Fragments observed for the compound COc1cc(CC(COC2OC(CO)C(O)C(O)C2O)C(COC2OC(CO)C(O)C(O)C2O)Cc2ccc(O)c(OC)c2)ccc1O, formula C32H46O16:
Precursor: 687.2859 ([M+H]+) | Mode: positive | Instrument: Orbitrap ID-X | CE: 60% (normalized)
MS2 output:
s (30-100%): [137.0597 [C8H9O2+]]
m (5-30%): [85.0282 [C4H5O2+], 103.0541 [C8H7+], 122.0361 [C7H6O2+], 131.0491 [C9H7O+], 133.0647 [C9H9O+], 135.0805 [C9H11O+], 163.0755 [C10H11O2+]]
